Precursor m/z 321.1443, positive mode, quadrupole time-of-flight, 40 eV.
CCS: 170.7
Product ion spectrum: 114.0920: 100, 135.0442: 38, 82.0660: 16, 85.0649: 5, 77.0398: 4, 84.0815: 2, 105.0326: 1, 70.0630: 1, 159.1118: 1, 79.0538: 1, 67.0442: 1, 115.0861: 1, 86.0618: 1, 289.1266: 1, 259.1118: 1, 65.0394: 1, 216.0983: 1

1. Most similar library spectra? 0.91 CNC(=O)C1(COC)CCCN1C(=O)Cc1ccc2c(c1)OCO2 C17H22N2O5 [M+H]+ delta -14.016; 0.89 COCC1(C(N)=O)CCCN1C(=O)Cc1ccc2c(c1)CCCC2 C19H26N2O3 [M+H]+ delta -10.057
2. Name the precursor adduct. [M+H]+
3. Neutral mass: 320.1372
4. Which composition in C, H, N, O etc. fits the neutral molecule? C16H20N2O5
5. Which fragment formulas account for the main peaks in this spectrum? 135.0442 C8H7O2+; 114.0920 C6H12NO+; 82.0660 C5H8N+
6. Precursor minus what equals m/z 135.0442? C8H14N2O3
7. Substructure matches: amide, methoxy, benzene ring, pyrrolidine
8. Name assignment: 1-[2-(1,3-dioxaindan-5-yl)acetyl]-2-(methoxymethyl)pyrrolidine-2-carboxamide
9. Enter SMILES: COCC1(C(N)=O)CCCN1C(=O)Cc1ccc2c(c1)OCO2
